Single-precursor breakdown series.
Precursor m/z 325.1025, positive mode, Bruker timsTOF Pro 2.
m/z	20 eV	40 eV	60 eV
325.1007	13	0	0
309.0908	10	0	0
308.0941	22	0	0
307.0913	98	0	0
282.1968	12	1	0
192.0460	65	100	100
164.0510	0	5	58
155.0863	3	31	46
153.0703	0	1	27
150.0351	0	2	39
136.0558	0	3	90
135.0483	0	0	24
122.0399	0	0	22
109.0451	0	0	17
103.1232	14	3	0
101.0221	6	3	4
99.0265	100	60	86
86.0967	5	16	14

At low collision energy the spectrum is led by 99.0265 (C5H7S+); at high energy, 192.0460 (C10H7FNO2+) takes over.
{"adduct": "[M+H]+", "fragments": "307.0913 C15H16FN2O2S+, 192.0460 C10H7FNO2+, 164.0510 C9H7FNO+, 150.0351 C8H5FNO+, 136.0558 C8H7FN+, 122.0399 C7H5FN+, 109.0451 C7H6F+, 99.0265 C5H7S+", "formula": "C15H17FN2O3S", "smiles": "O=C1CCc2cc(C(=O)NCC3(O)CCSC3)c(F)cc2N1"}
